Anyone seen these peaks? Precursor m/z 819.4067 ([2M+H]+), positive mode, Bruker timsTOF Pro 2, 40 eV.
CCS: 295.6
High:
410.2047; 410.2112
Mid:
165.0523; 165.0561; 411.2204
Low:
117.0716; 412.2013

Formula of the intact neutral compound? C23H27N3O4
Which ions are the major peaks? 165.0561 C9H9O3+
Translate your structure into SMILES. c12ccccc1CCC(N1CCN(C(=O)c3ccc(OC)cc3OC)CC1)C(=O)N2
